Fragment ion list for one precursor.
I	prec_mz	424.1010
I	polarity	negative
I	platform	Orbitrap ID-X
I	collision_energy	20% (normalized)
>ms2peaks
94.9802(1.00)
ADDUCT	[M-H]-
PRECURSOR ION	C18H22N3O5S2-
FORMULA	C18H23N3O5S2
RDBE	9
GROUPS	amide; methoxy; sulfonamide; benzene ring; pyrrolidine; thiazole
NAME	1-[(3,4-DIMETHOXYPHENYL)SULFONYL]-N-[(2-METHYL-1,3-THIAZOL-4-YL)METHYL]PROLINAMIDE
SMILES	COc1ccc(S(=O)(=O)N2CCCC2C(=O)NCc2csc(C)n2)cc1OC
